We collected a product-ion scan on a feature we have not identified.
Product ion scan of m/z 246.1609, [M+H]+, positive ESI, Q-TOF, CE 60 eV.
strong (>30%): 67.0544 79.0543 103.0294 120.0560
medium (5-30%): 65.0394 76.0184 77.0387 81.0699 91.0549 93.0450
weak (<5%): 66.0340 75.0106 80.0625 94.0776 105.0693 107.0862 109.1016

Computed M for [M+H]+: 246.1609 - 1.0073 = 245.1536
Exam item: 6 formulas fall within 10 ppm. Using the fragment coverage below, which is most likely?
C11H20FN3O2 -1.4 ppm, 44%
C14H19N3O +3.3 ppm, 100%
C12H24NO2P -3.4 ppm, 85%
C13H24ClNO -4.2 ppm, 66%
C7H16FN9 +9.6 ppm, 52%
We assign C14H19N3O, which fits the MS/MS peaks best (+3.3 ppm; RDBE = 7).
Assign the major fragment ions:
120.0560 C6H6N3+, loss of C8H14O
103.0294 C6H3N2+, loss of C8H17NO
81.0699 C6H9+, loss of C8H11N3O
79.0543 C6H7+, loss of C8H13N3O
77.0387 C6H5+, loss of C8H15N3O
76.0184 C5H2N+, loss of C9H18N2O
67.0544 C5H7+, loss of C9H13N3O
Identified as OCCC1CCCCC1Nc1ccc(C#N)cn1 (molecular formula C14H19N3O).
